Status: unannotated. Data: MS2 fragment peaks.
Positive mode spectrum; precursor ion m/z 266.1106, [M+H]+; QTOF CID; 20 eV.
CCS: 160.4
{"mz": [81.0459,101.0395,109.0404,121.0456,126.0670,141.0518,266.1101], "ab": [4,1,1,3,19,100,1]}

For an [M+H]+ ion, the uncharged species has mass 266.1106 - 1.0073 = 265.1033 Da.
Taking C13H13F2N3O from the 16 candidates at 10 ppm (+2.5 ppm error, RDBE 8).
Working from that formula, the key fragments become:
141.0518 C8H7F2+, loss of C5H7N3O
126.0670 C5H8N3O+, loss of C8H6F2
Suggested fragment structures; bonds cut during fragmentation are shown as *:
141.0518 *C(C)c1ccc(F)cc1F
126.0670 *NC(=O)Cn1cccn1
Taken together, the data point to N-[1-(2,4-difluorophenyl)ethyl]-2-(1H-pyrazol-1-yl)acetamide (C13H13F2N3O; CC(NC(=O)Cn1cccn1)c1ccc(F)cc1F).
